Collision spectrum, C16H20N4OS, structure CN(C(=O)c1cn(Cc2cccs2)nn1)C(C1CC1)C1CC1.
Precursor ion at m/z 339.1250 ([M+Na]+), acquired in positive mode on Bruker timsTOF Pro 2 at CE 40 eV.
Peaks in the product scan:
MZ:
67.0541 77.0367 95.0868 97.0112 99.0070 117.0666 118.0662 123.0832 243.0309 245.0394 245.0425 245.0467
RA:
0.09 0.04 0.11 1.00 0.07 0.05 0.04 0.04 0.05 0.04 0.04 0.08
CCS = 190.0
